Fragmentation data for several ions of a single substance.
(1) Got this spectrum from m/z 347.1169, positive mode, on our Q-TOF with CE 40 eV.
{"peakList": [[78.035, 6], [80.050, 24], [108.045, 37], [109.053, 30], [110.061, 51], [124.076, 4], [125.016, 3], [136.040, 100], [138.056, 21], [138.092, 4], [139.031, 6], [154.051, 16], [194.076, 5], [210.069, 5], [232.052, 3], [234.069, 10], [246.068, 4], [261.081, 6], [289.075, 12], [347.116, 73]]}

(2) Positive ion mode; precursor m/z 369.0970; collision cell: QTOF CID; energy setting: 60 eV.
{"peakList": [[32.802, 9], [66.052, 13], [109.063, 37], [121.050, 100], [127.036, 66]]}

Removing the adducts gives 346.1096 from 347.1169 as [M+H]+; 346.1078 from 369.0970 as [M+Na]+.
1. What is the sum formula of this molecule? C18H19ClN2O3
2. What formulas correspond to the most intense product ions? from the [M+H]+ precursor, 138.056 C7H8NO2+, 136.040 C7H6NO2+, 110.061 C6H8NO+, 108.045 C6H6NO+, 80.050 C5H6N+
3. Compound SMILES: CC1COC(c2cccc(Cl)c2)CN1C(=O)c1ccn(C)c(=O)c1
